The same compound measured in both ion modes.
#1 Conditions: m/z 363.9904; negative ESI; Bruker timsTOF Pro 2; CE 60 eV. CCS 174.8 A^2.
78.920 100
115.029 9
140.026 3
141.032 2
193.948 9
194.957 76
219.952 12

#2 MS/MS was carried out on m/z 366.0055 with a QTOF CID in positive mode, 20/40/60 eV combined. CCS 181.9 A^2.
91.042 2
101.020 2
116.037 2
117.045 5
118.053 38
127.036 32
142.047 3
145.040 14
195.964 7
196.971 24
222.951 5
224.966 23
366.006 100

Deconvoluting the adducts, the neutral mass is 364.9977 from 363.9904 as [M-H]-; 364.9982 from 366.0055 as [M+H]+.
{"formula": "C15H10BrF2N3O", "fragments": "from the [M-H]- precursor, 219.952 C8H3BrN3-; 194.957 C7H4BrN2-; 193.948 C7H3BrN2-; 115.029 C7H3N2-; 78.920 Br-", "smiles": "O=C(NCc1cc(F)ccc1F)c1c[nH]c2ncc(Br)cc12", "name": "5-bromo-N-[(2,5-difluorophenyl)methyl]-1H-pyrrolo[2,3-b]pyridine-3-carboxamide"}
